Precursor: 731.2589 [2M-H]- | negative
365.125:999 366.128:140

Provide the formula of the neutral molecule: C19H18N4O4
Which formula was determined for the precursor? C38H35N8O8-
Fragmentation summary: 365.125 C19H17N4O4-
Instrument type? Bruker timsTOF Pro 2
Collision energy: 20 eV
Collision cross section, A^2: 260.7
